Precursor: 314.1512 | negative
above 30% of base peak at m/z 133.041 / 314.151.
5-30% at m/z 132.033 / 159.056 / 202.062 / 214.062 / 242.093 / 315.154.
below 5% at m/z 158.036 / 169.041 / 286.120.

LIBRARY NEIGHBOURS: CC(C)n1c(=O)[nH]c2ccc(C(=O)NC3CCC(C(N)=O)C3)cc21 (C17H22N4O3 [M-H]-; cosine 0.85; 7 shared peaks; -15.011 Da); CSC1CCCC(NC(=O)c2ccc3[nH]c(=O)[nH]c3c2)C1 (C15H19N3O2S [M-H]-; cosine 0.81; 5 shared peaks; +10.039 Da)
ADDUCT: [M-H]-
CANDIDATE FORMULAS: C17H21N3O3 (+0.6 ppm), C14H25ClF3NO (+2.5 ppm), C13H25F3NO2P (+3.1 ppm), C10H18FN9O2 (+5.5 ppm), C17H24ClF2N (+6.2 ppm); 34 CHNOPSFCl formulas within 10 ppm
FORMULA: C17H21N3O3
SMILES: CCOC1CC(NC(=O)c2ccc3[nH]c(=O)[nH]c3c2)C12CCC2
INSTRUMENT: Bruker timsTOF Pro 2
COLLISION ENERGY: 20/40/60 eV combined
CCS: 189.0
